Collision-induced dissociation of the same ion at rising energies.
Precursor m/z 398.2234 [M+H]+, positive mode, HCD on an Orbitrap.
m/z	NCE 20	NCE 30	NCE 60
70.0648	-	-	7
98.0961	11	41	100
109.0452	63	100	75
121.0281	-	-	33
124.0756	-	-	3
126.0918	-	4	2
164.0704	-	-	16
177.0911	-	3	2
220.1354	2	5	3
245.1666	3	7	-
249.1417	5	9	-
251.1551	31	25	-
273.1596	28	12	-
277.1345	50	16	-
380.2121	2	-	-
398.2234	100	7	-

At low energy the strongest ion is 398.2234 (C23H29FN3O2+), but at high energy 98.0961 (C6H12N+) outgrows it.
Q: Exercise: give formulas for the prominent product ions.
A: 277.1345 C15H18FN2O2+, 273.1596 C16H21N2O2+, 251.1551 C14H20FN2O+, 164.0704 C9H10NO2+, 109.0452 C7H6F+, 98.0961 C6H12N+
Q: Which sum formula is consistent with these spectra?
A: C23H28FN3O2
Q: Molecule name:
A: N3-[(4-FLUOROPHENYL)METHYL]-3-METHYL-N1-(2-PHENYLETHYL)PIPERIDINE-1,3-DICARBOXAMIDE
Q: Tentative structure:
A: CC1(C(=O)NCc2ccc(F)cc2)CCCN(C(=O)NCCc2ccccc2)C1
